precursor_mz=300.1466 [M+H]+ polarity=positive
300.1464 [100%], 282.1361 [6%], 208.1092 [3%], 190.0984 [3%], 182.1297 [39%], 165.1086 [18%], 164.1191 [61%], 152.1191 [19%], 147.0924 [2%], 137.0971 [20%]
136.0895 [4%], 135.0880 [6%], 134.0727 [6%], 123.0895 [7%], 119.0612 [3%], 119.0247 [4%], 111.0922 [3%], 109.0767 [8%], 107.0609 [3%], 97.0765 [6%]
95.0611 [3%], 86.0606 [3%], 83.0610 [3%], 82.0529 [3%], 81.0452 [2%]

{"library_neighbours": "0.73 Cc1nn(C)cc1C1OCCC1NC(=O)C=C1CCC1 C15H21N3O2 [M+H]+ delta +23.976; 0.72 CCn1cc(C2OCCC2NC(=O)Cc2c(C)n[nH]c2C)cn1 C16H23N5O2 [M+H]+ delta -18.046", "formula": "C15H17N5O2", "fragments": "182.1297 C9H16N3O+, 164.1191 C9H14N3+, 152.1191 C8H14N3+", "smiles": "CCn1ccnc1C1OCCC1NC(=O)c1cc(C#N)c[nH]1", "instrument": "Bruker timsTOF Pro 2", "collision_energy": "20/40/60 eV combined"}
